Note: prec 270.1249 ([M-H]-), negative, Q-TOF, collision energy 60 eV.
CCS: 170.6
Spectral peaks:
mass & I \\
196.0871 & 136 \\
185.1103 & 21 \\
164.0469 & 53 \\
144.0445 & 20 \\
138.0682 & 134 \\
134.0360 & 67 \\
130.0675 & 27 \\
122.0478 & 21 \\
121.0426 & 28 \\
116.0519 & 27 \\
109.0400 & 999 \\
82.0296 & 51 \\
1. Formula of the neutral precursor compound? C15H17N3O2
2. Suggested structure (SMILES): Cc1cc(=O)[nH]c(CNC(=O)c2c(C)cccc2C)n1
